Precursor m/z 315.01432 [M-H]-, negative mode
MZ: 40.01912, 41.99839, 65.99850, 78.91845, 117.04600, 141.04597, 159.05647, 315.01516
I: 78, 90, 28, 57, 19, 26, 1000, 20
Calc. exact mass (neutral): 316.0211. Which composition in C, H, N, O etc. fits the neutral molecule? C15H13BrN2O. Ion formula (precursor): C15H12BrN2O-. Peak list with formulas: 159.05647 C9H7N2O-; 41.99839 CNO-; 40.01912 C2H2N-. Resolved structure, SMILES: N1C(=O)c2ccccc2NC1(C)c1ccc(Br)cc1. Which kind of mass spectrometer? Orbitrap ID-X, MSn scans merged into one pseudo-MS2. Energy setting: stepped or merged NCE 20/30/40/60.
